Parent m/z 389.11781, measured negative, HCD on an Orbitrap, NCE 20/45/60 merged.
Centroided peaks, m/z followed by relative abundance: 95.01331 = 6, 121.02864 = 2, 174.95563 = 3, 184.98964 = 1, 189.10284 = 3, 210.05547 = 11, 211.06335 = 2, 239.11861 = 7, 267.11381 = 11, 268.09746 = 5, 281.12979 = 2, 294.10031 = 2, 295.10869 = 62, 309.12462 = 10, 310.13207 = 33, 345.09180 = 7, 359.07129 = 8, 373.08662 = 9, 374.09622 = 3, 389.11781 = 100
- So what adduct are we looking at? [M-H]-
- Formula: C19H22N2O5S
- What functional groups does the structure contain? lactam, methoxy, aniline nitrogen, sulfonamide, benzene ring
- Identify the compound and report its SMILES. COc1ccc(S(=O)(=O)Nc2ccc(N3CCCC3=O)c(C)c2)cc1OC
